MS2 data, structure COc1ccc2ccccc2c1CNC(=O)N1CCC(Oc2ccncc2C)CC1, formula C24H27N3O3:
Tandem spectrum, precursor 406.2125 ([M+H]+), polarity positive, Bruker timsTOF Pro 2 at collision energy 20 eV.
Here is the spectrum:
strong (>30%): 84.081 110.061 171.081 297.160
medium (5-30%): 139.087 406.213
weak (<5%): 248.139
